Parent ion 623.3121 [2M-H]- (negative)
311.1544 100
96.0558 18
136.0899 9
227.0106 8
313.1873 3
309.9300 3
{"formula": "C17H20N4O2", "fragments": "136.0899 C7H10N3-; 96.0558 C4H6N3-", "smiles": "Cc1nnc(CN2Cc3ccccc3C(C(=O)O)C2)n1C1CC1", "instrument": "Bruker timsTOF Pro 2", "collision_energy": "20 eV", "ccs": "235.2"}
